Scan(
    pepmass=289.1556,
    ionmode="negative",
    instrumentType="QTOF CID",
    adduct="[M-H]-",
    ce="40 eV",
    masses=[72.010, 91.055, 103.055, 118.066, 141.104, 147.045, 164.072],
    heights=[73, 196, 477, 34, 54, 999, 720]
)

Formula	C16H22N2O3
Smiles	CC1CCCN1CC(=O)NC(Cc1ccccc1)C(=O)O
